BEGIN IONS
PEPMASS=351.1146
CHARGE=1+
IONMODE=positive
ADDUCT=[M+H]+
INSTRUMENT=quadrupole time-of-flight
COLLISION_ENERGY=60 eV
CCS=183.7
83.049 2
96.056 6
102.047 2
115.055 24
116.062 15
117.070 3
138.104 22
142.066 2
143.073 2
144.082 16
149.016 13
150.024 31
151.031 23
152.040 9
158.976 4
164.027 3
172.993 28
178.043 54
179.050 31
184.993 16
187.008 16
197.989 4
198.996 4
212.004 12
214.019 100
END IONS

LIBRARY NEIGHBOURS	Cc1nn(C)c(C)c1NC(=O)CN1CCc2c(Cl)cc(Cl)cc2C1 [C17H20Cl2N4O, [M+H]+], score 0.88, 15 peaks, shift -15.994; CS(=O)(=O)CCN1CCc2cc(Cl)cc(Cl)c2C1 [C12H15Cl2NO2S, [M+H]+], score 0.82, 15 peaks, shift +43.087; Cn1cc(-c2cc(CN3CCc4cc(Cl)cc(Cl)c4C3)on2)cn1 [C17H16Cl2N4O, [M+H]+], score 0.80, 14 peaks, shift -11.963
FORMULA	C17H20Cl2N4
PRECURSOR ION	C17H21Cl2N4+
FRAGMENTS	214.019 C10H10Cl2N+; 179.050 C10H10ClN+; 178.043 C10H9ClN+
RDBE	9
SMILES	C(c1nnc2n1CCCCC2)N1CCc2cc(Cl)cc(Cl)c2C1
